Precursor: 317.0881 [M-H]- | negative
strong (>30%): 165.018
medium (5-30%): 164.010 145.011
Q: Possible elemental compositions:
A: C13H18O9 (+0.9 ppm), C15H15FN4OS (+1.0 ppm), C13H17F2N2O3P (+2.8 ppm), C10H10F4N8 (-3.4 ppm), C11H24Cl2N2O2S (+5.7 ppm); 66 CHNOPSFCl formulas within 10 ppm
Q: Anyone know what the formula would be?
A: C15H15FN4OS
Q: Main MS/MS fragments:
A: 165.018 C9H6FS-, 164.010 C9H5FS-, 145.011 C9H5S-
Q: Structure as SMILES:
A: C(CNC(=O)c1sc2cccc(F)c2c1C)Cn1ccnn1
Q: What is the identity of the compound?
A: 4-fluoro-3-methyl-N-[3-(1H-1,2,3-triazol-1-yl)propyl]-1-benzothiophene-2-carboxamide
Q: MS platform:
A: Bruker timsTOF Pro 2
Q: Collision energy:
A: 40 eV
Q: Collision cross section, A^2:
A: 184.6
